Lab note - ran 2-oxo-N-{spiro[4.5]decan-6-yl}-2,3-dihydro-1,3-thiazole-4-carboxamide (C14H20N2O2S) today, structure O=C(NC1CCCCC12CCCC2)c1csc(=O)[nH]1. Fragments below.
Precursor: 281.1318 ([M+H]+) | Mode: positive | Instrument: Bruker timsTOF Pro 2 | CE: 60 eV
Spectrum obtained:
strong (>30%): 127.9807 [C4H2NO2S+] 81.0702 [C6H9+] 71.9906 [C2H2NS+] 95.0857 [C7H11+]
medium (5-30%): 79.0545 [C6H7+] 67.0540 [C5H7+] 99.9856 [C3H2NOS+] 77.0387 [C6H5+] 93.0716
Ion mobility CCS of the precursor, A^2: 165.7
